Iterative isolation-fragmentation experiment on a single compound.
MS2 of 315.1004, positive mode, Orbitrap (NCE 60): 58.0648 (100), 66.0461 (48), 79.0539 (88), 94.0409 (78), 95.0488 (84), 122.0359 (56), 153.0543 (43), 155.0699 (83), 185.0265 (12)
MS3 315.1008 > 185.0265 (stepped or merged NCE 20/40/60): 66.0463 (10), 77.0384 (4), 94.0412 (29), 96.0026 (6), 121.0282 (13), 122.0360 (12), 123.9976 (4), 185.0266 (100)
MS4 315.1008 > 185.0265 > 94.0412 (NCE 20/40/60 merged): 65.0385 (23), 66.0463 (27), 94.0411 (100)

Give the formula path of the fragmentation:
C13H19N2O5S+ -(C5H10N2O2)-> C8H9O3S+ -(C2H3O2S)-> C6H6O+
Ionized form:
[M+H]+
What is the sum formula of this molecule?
C13H18N2O5S
Elucidated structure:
COc1ccc(S(=O)(=O)NCC(=O)NC2CC2)cc1OC
